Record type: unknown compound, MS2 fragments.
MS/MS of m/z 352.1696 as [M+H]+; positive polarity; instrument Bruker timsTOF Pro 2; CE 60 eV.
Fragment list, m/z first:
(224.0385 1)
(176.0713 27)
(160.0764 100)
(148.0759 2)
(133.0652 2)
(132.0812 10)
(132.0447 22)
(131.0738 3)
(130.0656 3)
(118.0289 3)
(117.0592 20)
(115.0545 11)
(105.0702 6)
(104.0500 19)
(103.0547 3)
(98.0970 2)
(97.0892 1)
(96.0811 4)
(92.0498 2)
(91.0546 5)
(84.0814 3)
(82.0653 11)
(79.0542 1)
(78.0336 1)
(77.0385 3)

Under [M+H]+, neutral M equals 352.1696 - 1.0073 = 351.1623 Da.
Accurate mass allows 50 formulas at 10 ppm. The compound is C17H25N3O3S (+1.9 ppm, 7 rings plus double bonds).
Explaining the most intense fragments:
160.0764 C10H10NO+, loss of C7H16N2O2S
132.0812 C9H10N+, loss of C8H16N2O3S
132.0447 C8H6NO+, loss of C9H20N2O2S
117.0592 C5H11NS+, loss of C12H15N2O3
115.0545 C9H7+, loss of C8H19N3O3S
104.0500 C7H6N+, loss of C10H20N2O3S
82.0653 C5H8N+, loss of C12H18N2O3S
Which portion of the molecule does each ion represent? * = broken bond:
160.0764 *c1ccc(N2CCCC2=O)cc1
82.0653 *C1CCCN(*)C1
Assigned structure CNCC1CCCN(S(=O)(=O)c2ccc(N3CCCC3=O)cc2)C1; molecular formula C17H25N3O3S.
